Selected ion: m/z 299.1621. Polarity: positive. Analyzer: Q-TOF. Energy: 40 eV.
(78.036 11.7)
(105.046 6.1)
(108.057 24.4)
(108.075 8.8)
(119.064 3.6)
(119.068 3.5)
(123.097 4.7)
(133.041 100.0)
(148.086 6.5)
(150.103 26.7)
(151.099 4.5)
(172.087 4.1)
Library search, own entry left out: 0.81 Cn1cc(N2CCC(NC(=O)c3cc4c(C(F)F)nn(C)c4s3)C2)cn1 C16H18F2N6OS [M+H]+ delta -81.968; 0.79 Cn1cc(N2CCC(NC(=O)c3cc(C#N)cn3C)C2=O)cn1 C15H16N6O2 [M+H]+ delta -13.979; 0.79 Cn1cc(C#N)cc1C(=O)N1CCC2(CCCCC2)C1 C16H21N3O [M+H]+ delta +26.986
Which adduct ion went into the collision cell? [M+H]+
Formula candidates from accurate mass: C15H18N6O (+2.1 ppm), C15H26N2S2 (+3.6 ppm), C17H24F2S (-6.2 ppm), C10H18F4N6 (+6.4 ppm), C12H22N6OS (-9.2 ppm); 28 CHNOPSFCl formulas within 10 ppm
From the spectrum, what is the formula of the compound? C15H18N6O
The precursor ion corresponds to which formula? C15H19N6O+
Ring/double-bond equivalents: 10
Give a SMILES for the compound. Cn1cc(N2CCC(NC(=O)c3cc(C#N)cn3C)C2)cn1
